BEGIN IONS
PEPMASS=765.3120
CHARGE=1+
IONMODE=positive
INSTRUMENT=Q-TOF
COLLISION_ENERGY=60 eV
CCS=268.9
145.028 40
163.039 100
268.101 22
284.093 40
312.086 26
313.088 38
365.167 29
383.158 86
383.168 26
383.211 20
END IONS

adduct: [2M+H]+
formula: C21H22N2O5
fragments: 312.086 C17H14NO5+; 284.093 C16H14NO4+; 163.039 C9H7O3+; 145.028 C9H5O2+
smiles: COc1ccc(C(=O)N2CCCC2)cc1NC(=O)c1cccc(CC(=O)O)c1
